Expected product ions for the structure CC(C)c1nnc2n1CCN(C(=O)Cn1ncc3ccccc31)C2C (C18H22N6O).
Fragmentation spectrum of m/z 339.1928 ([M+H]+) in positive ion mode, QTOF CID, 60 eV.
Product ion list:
(77.0390 30)(C6H5+)  (96.0561 6)(C4H6N3+)  (103.0546 32)  (104.0498 23)  (122.0717 19)(C6H8N3+)  (123.0794 18)  (131.0609 100)(C8H7N2+)  (138.1031 25)(C7H12N3+)
(165.1141 11)(C8H13N4+)  (179.1293 4)(C9H15N4+)
